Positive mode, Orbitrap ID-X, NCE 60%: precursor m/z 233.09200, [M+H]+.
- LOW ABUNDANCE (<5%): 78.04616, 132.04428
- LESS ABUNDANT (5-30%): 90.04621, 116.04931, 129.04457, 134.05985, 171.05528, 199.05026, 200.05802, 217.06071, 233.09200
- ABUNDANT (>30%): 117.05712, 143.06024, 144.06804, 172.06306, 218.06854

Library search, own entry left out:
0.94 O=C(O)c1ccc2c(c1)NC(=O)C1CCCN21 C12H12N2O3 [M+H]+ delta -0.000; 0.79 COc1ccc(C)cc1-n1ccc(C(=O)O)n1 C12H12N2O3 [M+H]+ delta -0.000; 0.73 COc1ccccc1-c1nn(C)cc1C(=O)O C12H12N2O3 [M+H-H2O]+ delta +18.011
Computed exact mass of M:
232.0848
Possible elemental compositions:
C12H12N2O3 (-0.3 ppm), C10H14F2N2S (+0.6 ppm), C9H16ClF3O (+2.4 ppm); 7 CHNOPSFCl formulas within 5 ppm
Give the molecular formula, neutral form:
C12H12N2O3
Top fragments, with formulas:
218.06854 C11H10N2O3+; 144.06804 C9H8N2+; 143.06024 C9H7N2+
Output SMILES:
C(=O)(O)c1cn(-c2cc(C)ccc2OC)cn1
